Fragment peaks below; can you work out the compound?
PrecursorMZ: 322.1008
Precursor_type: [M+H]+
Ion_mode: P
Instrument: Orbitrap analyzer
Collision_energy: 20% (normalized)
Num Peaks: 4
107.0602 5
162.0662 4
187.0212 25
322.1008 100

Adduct [M+H]+ -> M = 322.1008 - 1.0073 = 321.0935 Da
Elemental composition C18H15N3OS (-0.2 ppm, RDBE 13), picked from 27 formulas within 5 ppm.
Key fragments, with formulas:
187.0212 C11H7OS+, loss of C7H9N3
162.0662 C8H8N3O+, loss of C10H8S
107.0602 C6H7N2+, loss of C12H9NOS
Likely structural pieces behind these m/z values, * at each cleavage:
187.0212 *C(=O)c1ccc(-c2ccsc2)cc1
162.0662 *C(=O)N1CCc2ncncc2C1
Everything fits c1cc(C(=O)N2CCc3ncncc3C2)ccc1-c1ccsc1, a C18H15N3OS molecule.
